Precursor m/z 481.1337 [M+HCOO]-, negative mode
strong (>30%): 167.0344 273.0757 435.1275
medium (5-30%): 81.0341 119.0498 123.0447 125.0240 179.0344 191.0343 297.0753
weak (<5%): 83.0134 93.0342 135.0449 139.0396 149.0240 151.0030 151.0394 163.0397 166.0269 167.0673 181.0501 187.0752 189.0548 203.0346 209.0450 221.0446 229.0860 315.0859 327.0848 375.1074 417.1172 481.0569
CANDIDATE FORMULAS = C15H20ClF3N8O2 (+1.2 ppm), C16H26FN4O5PS (+2.2 ppm), C21H24O10 (-3.3 ppm), C23H18F6N2 (-4.4 ppm); 133 CHNOPSFCl formulas within 5 ppm
FORMULA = C21H24O10
NEUTRAL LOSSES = CH2O2 (formic acid from the adduct) to 435.1275
NP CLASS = Shikimates and Phenylpropanoids > Flavonoids
GROUPS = ketone; phenol; alcohol; glycoside; benzene ring
SMILES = O=C(CCc1ccc(O)cc1)c1c(O)cc(OC2OC(CO)C(O)C(O)C2O)cc1O
NAME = Trilobatin
REPORTED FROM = Lithocarpus polystachyus, Lithocarpus litseifolius, Lithocarpus pachyphyllus, Balanophora tobiracola, among others
INSTRUMENT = Orbitrap ID-X
COLLISION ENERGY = stepped or merged NCE 15/20/60
